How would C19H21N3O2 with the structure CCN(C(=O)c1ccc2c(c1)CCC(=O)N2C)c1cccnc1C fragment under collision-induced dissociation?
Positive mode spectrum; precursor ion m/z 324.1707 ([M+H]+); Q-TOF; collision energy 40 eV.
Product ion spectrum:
abundant (>30%): [187.0874]
less abundant (5-30%): [188.0714, 215.1188]
low abundance (<5%): [160.0759]
